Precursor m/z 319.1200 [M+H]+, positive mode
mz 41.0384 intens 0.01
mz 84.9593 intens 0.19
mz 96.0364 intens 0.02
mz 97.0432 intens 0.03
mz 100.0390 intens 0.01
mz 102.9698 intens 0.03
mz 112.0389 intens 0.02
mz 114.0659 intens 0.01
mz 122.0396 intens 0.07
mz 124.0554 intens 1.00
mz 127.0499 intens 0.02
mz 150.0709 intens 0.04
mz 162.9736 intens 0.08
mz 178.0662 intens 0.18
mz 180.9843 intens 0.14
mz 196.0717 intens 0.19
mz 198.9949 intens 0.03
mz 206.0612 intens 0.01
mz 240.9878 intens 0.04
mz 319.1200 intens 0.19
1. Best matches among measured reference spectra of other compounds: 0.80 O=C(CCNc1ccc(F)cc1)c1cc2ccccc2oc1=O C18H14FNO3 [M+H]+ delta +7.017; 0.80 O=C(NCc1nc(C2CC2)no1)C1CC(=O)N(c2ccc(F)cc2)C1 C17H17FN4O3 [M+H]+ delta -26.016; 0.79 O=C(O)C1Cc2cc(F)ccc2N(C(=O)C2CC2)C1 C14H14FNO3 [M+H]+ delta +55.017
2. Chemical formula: C15H15FN4O3
3. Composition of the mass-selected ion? C15H16FN4O3+
4. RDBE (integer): 10
5. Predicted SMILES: Cc1noc(CNC(=O)C2CC(=O)N(c3ccc(F)cc3)C2)n1
6. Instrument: Orbitrap ID-X
7. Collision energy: NCE 20/30/60 merged
